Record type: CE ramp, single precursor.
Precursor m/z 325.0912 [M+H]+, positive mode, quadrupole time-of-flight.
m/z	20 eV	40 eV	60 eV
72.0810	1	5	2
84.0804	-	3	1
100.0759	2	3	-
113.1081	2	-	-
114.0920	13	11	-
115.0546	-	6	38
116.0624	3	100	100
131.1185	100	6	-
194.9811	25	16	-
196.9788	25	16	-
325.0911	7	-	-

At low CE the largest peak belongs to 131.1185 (C6H15N2O+); by high CE, 116.0624 (C9H8+) is largest.
1. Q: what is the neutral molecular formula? C15H21BrN2O
2. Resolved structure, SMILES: CNC(=O)C(C)(C)CNC1CCc2c(Br)cccc21
